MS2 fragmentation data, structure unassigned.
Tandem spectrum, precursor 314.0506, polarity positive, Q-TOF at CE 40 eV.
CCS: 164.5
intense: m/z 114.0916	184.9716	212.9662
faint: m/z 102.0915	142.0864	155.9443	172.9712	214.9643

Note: [M+H]+ assumed; M = 314.0506 - 1.0073 = 313.0433 Da.
Allowing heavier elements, C12H16BrN3O2 fits at +2.3 ppm (RDBE 6).
Annotated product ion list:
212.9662 C7H6BrN2O+, loss of C5H11NO
184.9716 C6H6BrN2+, loss of C6H11NO2
114.0916 C6H12NO+, loss of C6H5BrN2O
Bond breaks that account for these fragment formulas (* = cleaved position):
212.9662 *CC(=O)Nc1ccc(Br)cn1
114.0916 *CN1CCOCC1C
Identified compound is N-(5-bromopyridin-2-yl)-2-(3-methylmorpholin-4-yl)acetamide; C12H16BrN3O2; CC1COCCN1CC(=O)Nc1ccc(Br)cn1
